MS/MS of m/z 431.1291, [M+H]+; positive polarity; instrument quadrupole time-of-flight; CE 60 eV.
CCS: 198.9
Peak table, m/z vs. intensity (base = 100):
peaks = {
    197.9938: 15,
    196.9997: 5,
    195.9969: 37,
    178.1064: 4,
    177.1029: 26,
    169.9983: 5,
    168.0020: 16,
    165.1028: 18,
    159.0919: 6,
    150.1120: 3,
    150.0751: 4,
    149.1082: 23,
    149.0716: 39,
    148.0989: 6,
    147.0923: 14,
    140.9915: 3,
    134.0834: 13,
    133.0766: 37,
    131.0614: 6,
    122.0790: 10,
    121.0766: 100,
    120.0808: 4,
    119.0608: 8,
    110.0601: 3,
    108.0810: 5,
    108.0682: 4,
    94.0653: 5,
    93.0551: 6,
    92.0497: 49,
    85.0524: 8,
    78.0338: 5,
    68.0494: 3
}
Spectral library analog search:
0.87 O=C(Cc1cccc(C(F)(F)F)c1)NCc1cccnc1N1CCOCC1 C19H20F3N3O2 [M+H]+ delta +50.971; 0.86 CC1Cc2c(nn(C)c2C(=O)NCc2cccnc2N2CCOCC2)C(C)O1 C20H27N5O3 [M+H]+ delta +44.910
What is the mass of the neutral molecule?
430.1208
Candidate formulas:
C14H26ClF3O9 (+0.2 ppm), C21H20ClFN4O3 (+2.4 ppm), C15H18F3N8O2P (-5.6 ppm), C21H17F3N4O3 (-8.0 ppm); 255 CHNOPSFCl formulas within 10 ppm
Which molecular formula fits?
C21H20ClFN4O3
Annotated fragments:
195.9969 C9H4ClFNO+, 133.0766 C8H9N2+, 92.0497 C6H6N+
Proposed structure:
Cc1onc(-c2c(F)cccc2Cl)c1C(=O)NCc1cccnc1N1CCOCC1
Name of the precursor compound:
3-(2-chloro-6-fluorophenyl)-5-methyl-N-{[2-(morpholin-4-yl)pyridin-3-yl]methyl}-1,2-oxazole-4-carboxamide
